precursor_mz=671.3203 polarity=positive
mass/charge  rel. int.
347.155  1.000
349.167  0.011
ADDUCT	[2M+Na]+
FORMULA	C17H22F2N2O2
INSTRUMENT	Bruker timsTOF Pro 2
COLLISION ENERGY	20 eV
CCS	252.5
